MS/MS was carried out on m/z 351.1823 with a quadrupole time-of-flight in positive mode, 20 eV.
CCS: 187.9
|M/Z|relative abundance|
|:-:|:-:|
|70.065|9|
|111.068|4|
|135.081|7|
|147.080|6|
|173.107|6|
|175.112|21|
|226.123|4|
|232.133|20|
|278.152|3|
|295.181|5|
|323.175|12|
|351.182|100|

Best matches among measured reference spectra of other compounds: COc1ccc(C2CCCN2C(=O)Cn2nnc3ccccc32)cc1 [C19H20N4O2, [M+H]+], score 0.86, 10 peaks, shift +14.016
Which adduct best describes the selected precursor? [M+H]+
MONOISOTOPIC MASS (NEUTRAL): 350.1743
Candidate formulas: C12H24ClFN8O (+1.3 ppm), C20H22N4O2 (+2.1 ppm), C12H27ClN8S (-5.0 ppm), C15H28FN2O4P (-5.9 ppm), C10H26N10S2 (-9.5 ppm); 47 CHNOPSFCl formulas within 10 ppm
Provide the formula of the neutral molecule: C20H22N4O2
Marker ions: 70.065 = pyrrolinium (proline/pyrrolidine immonium)
Structure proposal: CCOc1ccc(C2CCCN2C(=O)Cn2nnc3ccccc32)cc1
What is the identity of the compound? 2-(1H-1,2,3-benzotriazol-1-yl)-1-[2-(4-ethoxyphenyl)pyrrolidin-1-yl]ethan-1-one
